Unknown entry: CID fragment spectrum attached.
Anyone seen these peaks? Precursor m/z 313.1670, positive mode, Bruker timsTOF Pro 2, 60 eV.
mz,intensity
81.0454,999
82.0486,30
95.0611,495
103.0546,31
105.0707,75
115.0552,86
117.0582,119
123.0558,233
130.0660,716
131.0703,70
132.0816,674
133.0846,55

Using [M+H]+, the arithmetic 313.1670 - 1.0073 gives 312.1597 Da for M.
Considering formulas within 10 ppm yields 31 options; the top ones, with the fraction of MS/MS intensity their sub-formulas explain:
C14H21FN4O3 -0.1 ppm, 98%
C15H25N2O3P -1.8 ppm, 96%
C17H20N4O2 +3.5 ppm, 98%
C14H24N4O2S -7.3 ppm, 98%
C10H17FN10O +8.5 ppm, 97%
Coverage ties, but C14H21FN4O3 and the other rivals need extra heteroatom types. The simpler C17H20N4O2 is right (+3.5 ppm; RDBE 10).
Peak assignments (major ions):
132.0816 C9H10N+, loss of C8H11N3O2
130.0660 C9H8N+, loss of C8H13N3O2
123.0558 C6H7N2O+, loss of C11H14N2O
95.0611 C5H7N2+, loss of C12H14N2O2
81.0454 C4H5N2+, loss of C13H16N2O2
Fragmentation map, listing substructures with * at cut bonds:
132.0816 *C1Cc2ccccc2CN1*
130.0660 *C1Cc2ccccc2CN1*
123.0558 *C(=O)CCc1c[nH]cn1
95.0611 *CCc1c[nH]cn1
Candidate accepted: CNC(=O)C1Cc2ccccc2CN1C(=O)CCc1c[nH]cn1, C17H20N4O2.
Exact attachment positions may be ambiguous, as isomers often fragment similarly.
